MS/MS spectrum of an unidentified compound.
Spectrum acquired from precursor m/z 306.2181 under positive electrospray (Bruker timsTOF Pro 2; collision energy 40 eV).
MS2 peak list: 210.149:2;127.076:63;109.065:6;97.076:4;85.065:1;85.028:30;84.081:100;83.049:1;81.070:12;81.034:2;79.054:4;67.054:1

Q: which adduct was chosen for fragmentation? [M+H]+
So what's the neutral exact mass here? 305.2103
Formula, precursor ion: C17H28N3O2+
Exercise: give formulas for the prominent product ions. 127.076 C7H11O2+, 109.065 C7H9O+, 85.028 C4H5O2+, 84.081 C5H10N+, 81.070 C6H9+
Deduce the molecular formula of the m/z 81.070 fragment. C6H9+
Mass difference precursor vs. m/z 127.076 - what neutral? C10H17N3
Any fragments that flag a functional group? 84.081 = tetrahydropyridinium (piperidine type)
Predicted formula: C17H27N3O2
Unsaturation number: 6
What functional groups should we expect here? amide; piperidine; imidazole
Structure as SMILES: CCc1nccn1C1CCCN(C(=O)CCC2CCCO2)C1
